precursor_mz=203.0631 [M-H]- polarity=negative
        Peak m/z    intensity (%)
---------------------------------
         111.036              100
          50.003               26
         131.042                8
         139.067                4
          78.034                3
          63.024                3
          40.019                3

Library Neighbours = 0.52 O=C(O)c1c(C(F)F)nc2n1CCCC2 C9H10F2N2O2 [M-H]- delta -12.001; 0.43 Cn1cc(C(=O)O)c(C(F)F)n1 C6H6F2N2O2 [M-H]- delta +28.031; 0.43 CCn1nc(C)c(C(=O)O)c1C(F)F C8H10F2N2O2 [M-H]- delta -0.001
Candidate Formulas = C13H13Cl (-1.0 ppm), C11H9FN2O (+2.4 ppm), C8H10F2N2O2 (-3.2 ppm)
Formula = C8H10F2N2O2
Groups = carboxylic acid, pyrazole
Smiles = Cc1cc(C(F)F)nn1C(C)C(=O)O
Instrument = Orbitrap ID-X
Collision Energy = NCE 60%
